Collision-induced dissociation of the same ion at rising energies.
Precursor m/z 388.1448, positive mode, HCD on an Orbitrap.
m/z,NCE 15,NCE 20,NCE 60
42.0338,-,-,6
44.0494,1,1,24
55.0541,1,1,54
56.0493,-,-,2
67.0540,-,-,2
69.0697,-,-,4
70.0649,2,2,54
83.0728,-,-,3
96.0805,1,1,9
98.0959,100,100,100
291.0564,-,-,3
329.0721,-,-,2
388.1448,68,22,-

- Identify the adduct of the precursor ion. [M+H]+
- Assigned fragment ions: 98.0959 C6H12N+, 70.0649 C4H8N+, 55.0541 C4H7+, 44.0494 C2H6N+
- Which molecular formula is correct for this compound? C18H19ClFN7
- Compound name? Falnidamol
- Structure, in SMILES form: CN1CCC(Nc2ncc3ncnc(Nc4ccc(F)c(Cl)c4)c3n2)CC1
